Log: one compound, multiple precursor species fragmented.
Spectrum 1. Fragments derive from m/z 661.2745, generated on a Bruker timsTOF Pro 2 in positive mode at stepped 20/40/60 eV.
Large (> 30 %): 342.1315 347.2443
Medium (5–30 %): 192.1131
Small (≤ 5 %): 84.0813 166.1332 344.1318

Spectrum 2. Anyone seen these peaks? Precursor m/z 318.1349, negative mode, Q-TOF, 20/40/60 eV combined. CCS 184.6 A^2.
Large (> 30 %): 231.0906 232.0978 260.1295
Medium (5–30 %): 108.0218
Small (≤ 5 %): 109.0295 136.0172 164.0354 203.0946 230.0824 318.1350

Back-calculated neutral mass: 319.1426 from 661.2745 as [2M+Na]+; 319.1422 from 318.1349 as [M-H]-.
FORMULA: C17H21NO5
FRAGMENTS: from the [2M+Na]+ precursor, 342.1315 C17H21NNaO5+; 84.0813 C5H10N+
SMILES: C=C1CCN(C(=O)c2ccc(OCC(=O)O)c(OCC)c2)CC1
